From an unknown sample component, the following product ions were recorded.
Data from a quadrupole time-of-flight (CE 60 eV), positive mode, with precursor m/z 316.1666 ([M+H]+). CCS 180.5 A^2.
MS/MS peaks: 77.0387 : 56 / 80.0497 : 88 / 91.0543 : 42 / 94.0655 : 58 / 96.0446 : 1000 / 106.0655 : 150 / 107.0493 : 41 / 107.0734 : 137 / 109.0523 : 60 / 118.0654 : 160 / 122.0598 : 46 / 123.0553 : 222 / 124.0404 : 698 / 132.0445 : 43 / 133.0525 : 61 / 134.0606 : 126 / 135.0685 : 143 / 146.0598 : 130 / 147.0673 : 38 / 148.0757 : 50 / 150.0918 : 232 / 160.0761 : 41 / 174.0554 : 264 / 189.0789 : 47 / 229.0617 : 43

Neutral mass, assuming [M+H]+: 316.1666 - 1.0073 = 315.1593 Da.
10 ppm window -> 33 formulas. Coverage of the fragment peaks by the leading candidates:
C17H21N3O3 +3.3 ppm, 100%
C12H22ClN7O +6.0 ppm, 94%
C11H22N7O2P +6.5 ppm, 93%
Fragment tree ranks C17H21N3O3 first (+3.3 ppm, RDBE 9).
How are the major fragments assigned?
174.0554 C10H8NO2+, loss of C7H14N2O
150.0918 C9H12NO+, loss of C8H10N2O2
124.0404 C6H6NO2+, loss of C11H16N2O
123.0553 C6H7N2O+, loss of C11H15NO2
96.0446 C5H6NO+, loss of C12H16N2O2
Fragment-to-structure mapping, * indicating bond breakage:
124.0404 *C(=O)c1coc(CC)n1
96.0446 *c1coc(CC)n1
Result: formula C17H21N3O3, SMILES CCc1nc(C(=O)N2CCN(c3cccc(OC)c3)CC2)co1
